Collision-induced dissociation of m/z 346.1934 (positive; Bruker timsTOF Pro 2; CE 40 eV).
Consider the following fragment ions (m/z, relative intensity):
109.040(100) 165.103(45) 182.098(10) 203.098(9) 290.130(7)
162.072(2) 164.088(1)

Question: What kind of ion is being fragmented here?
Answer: [M+H]+
Question: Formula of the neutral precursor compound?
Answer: C19H24FN3O2
Question: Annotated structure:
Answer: Cc1c(C(=O)N2CCOC(c3cccc(F)c3)C2)cnn1CC(C)C
